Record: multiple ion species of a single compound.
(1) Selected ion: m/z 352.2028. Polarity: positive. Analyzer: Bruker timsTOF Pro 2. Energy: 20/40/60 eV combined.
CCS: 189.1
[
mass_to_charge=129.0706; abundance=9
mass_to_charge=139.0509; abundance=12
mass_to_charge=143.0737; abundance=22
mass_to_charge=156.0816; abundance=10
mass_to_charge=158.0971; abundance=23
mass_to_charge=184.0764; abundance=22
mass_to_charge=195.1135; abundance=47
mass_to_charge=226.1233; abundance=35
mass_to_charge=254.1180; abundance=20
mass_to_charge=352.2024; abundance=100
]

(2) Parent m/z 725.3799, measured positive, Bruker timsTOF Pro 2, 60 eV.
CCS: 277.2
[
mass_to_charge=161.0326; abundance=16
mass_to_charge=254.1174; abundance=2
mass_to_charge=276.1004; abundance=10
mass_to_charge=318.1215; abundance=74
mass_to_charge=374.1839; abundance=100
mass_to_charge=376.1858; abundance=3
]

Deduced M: 351.1955 from 352.2028 as [M+H]+, 351.1953 from 725.3799 as [2M+Na]+.
- From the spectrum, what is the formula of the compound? C21H25N3O2
- Fragment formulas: from the [M+H]+ precursor, 226.1233 C15H16NO+; 195.1135 C10H15N2O2+; 184.0764 C12H10NO+; 158.0971 C11H12N+; 143.0737 C10H9N+
- SMILES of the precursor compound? c12ccccc1c(N(C)C(=O)CCCc1nc(C(C)(C)C)no1)ccc2
